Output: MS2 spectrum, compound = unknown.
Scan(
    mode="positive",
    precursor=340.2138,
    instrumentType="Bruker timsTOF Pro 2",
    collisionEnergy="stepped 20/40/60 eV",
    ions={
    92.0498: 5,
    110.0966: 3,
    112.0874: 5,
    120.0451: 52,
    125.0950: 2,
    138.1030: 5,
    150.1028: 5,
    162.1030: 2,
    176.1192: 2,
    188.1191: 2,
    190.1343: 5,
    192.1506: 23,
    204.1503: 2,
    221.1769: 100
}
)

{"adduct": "[M+H]+", "neutral_mass": "339.2059", "precursor_ion": "C19H26N5O+", "fragments": "221.1769 C12H21N4+; 192.1506 C11H18N3+; 190.1343 C11H16N3+; 150.1028 C8H12N3+; 138.1030 C7H12N3+; 120.0451 C7H6NO+; 112.0874 C5H10N3+; 92.0498 C6H6N+", "formula": "C19H25N5O", "smiles": "c1(C2CN(C(=O)Cc3ccncc3)CC2C2CC2)nc(C(C)C)n[nH]1", "name": "1-[(3R,4R)-3-cyclopropyl-4-[3-(propan-2-yl)-1H-1,2,4-triazol-5-yl]pyrrolidin-1-yl]-2-(pyridin-4-yl)ethan-1-one"}
